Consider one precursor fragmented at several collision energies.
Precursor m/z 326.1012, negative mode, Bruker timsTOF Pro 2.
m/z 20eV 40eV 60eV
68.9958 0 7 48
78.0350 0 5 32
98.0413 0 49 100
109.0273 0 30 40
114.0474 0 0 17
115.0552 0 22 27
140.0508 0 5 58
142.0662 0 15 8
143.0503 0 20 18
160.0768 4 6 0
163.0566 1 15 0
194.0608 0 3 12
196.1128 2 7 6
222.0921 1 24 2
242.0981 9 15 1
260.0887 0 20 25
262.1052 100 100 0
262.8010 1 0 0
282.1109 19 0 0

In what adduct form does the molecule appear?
[M-H]-
Top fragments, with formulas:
282.1109 C15H15F3NO-; 262.1052 C15H14F2NO-; 260.0887 C15H12F2NO-; 242.0981 C15H13FNO-; 222.0921 C15H12NO-; 143.0503 C10H7O-; 142.0662 C10H8N-; 140.0508 C10H6N-
Molecular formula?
C16H16F3NO3
Identified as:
1-(2,3-dihydro-1H-indene-5-carbonyl)-3-(trifluoromethyl)pyrrolidine-3-carboxylic acid
Structure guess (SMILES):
O=C(c1ccc2c(c1)CCC2)N1CCC(C(=O)O)(C(F)(F)F)C1
